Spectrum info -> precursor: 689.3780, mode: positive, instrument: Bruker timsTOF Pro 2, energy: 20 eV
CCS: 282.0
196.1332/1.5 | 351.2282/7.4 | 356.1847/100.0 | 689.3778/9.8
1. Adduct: [2M+Na]+
2. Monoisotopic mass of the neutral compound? 333.1940
3. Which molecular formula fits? C19H27NO4
4. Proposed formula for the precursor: C38H54N2NaO8+
5. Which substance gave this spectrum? {3-methyl-1-[4-(oxan-4-yloxy)benzoyl]piperidin-3-yl}methanol
6. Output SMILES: CC1(CO)CCCN(C(=O)c2ccc(OC3CCOCC3)cc2)C1
